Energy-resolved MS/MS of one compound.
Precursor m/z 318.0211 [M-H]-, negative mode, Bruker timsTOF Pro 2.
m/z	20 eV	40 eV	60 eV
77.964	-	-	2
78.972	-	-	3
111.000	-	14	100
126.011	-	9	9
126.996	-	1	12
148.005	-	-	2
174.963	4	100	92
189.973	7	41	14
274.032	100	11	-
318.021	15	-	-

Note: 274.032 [C11H13ClNO3S-] is the top peak at low CE, replaced by 111.000 [C6H4Cl-] once the energy is high.
fragments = 274.032 C11H13ClNO3S-; 189.973 C6H5ClNO2S-; 174.963 C6H4ClO2S-; 111.000 C6H4Cl-
formula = C12H14ClNO5S
smiles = COC1(C(=O)O)CCN(S(=O)(=O)c2cccc(Cl)c2)C1
